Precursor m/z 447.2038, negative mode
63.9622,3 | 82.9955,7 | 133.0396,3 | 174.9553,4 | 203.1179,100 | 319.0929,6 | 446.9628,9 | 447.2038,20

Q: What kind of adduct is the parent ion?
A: [M-H]-
Q: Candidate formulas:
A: C25H28N4O4 (0.0 ppm), C16H38FN4O3PS2 (+0.8 ppm), C15H34FN4O8P (+2.8 ppm), C15H29FN10O3S (-4.0 ppm); 82 CHNOPSFCl formulas within 5 ppm
Q: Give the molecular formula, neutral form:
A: C25H28N4O4
Q: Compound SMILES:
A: c1ccc(OC)c(-c2noc(CCCC(=O)Nc3ccc(C(=O)N4CCCCC4)cc3)n2)c1
Q: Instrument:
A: Orbitrap ID-X
Q: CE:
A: stepped or merged NCE 20/30/45/60
